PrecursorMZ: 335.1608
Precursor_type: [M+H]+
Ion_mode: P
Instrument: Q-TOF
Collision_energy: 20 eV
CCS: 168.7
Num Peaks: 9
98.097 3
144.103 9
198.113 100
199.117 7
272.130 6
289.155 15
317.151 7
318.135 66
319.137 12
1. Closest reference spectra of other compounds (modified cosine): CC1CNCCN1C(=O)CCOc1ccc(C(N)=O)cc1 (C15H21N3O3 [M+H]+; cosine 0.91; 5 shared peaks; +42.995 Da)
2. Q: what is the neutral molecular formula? C17H22N2O5
3. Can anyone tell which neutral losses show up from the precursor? H3N (ammonia) to 318.135; H2O (water) to 317.151; CH2O2 (formic acid (or H2O + CO)) to 289.155
4. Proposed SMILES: C(N)(=O)c1ccc(OCCC(=O)N2CCCC(C)C2C(=O)O)cc1
5. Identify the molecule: 1-[3-(4-carbamoylphenoxy)propanoyl]-3-methylpiperidine-2-carboxylic acid
